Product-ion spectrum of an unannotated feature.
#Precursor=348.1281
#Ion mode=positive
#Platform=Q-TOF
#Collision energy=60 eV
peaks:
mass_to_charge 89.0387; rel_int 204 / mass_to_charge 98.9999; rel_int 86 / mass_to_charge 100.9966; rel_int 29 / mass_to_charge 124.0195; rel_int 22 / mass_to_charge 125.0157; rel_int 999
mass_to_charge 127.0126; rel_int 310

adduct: [M+H]+
neutral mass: 347.1201
precursor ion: C18H20ClFN3O+
fragments: 125.0157 C7H6Cl+, 89.0387 C7H5+
diagnostic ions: 125.0157 = chlorobenzyl
formula: C18H19ClFN3O
rdbe: 10
groups: amide, tertiary amine, benzene ring, pyridine, aryl fluoride, aryl chloride
smiles: O=C(c1ccncc1F)N1CCCN(Cc2ccc(Cl)cc2)CC1
